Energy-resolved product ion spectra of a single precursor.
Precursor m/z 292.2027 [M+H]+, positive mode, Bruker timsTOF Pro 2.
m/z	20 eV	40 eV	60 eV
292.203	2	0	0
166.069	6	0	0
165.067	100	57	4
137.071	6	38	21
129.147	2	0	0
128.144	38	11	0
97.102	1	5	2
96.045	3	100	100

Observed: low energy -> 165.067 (C8H9N2O2+) base peak; high energy -> 96.045 (C5H6NO+) base peak.
Q: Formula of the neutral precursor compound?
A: C16H25N3O2
Q: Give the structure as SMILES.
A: c1(=O)[nH]c(C)nc(C)c1CC(=O)N(C)CC1CCCCC1
